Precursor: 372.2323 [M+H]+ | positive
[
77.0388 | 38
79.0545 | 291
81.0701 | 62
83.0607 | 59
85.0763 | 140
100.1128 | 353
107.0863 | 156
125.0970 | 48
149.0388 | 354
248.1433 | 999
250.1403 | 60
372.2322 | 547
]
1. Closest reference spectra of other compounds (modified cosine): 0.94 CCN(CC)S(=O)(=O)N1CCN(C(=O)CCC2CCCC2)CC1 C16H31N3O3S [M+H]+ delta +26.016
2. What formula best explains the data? C18H33N3O3S
3. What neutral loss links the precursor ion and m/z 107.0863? C10H23N3O3S
4. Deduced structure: O=C(CCC1CCCC1)N1CCN(S(=O)(=O)N2CCCCCC2)CC1
5. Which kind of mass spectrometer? Bruker timsTOF Pro 2
6. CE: stepped 20/40/60 eV
7. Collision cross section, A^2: 193.4
